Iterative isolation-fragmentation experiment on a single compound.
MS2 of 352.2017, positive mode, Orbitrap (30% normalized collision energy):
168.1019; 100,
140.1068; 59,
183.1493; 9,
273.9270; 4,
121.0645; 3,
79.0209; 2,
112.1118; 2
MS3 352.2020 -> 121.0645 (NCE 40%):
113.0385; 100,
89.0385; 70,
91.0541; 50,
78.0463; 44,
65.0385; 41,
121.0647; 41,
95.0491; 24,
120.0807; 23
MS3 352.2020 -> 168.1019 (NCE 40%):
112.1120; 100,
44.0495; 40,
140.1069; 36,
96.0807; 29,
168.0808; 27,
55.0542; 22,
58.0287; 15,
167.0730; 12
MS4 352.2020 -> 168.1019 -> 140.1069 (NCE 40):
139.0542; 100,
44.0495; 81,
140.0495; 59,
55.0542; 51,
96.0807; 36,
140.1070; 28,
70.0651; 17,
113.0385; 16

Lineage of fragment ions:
C21H26N3O2+ -(C13H17N3O)-> C8H9O+
C21H26N3O2+ -(C12H12N2)-> C9H14NO2+ -(CO)-> C8H14NO+
Q: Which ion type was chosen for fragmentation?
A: [M+H]+
Q: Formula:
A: C21H25N3O2
Q: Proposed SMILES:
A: O=C(CN1CCCCCCC1=O)NC(c1ccccc1)c1ccccn1
